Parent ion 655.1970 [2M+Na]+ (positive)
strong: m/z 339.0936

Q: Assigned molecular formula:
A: C14H15F3N2O3
Q: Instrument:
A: Bruker timsTOF Pro 2
Q: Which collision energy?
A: 20/40/60 eV combined
Q: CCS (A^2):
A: 241.5
